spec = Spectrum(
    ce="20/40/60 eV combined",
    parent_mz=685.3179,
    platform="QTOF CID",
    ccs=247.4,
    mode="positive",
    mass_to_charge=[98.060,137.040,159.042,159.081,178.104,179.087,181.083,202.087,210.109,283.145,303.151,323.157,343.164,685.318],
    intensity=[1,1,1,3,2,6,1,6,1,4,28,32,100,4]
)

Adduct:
[2M+H]+
Best-fit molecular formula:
C17H21F3N2O2
Groups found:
amide, lactam, benzene ring, trifluoromethyl
SMILES:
C(F)(F)(F)c1cccc(C(C)(C)CNC(=O)C2CCC(=O)NC2)c1
